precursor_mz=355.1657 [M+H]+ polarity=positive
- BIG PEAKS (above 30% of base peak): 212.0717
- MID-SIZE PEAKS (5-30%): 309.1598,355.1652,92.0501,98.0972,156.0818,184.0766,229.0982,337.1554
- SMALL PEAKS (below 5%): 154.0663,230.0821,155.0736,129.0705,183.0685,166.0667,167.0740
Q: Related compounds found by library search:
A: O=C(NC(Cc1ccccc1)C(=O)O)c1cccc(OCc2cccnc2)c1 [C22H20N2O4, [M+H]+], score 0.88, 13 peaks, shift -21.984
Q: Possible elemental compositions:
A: C20H22N2O4 (+1.3 ppm), C17H23FN2O5 (-1.9 ppm), C17H26ClF3O2 (+3.1 ppm), C10H23FN8O3S (-3.8 ppm), C18H19FN6O (-5.7 ppm); 66 CHNOPSFCl formulas within 10 ppm
Q: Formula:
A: C20H22N2O4
Q: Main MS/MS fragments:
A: 309.1598 C19H21N2O2+, 212.0717 C13H10NO2+, 92.0501 C6H6N+
Q: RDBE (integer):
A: 11
Q: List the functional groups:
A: carboxylic acid; amide; benzene ring; pyridine
Q: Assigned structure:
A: O=C(NC1(C(=O)O)CCCCC1)c1cccc(OCc2cccnc2)c1
Q: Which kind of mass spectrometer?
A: Bruker timsTOF Pro 2
Q: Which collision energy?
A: stepped 20/40/60 eV
Q: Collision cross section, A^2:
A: 178.7
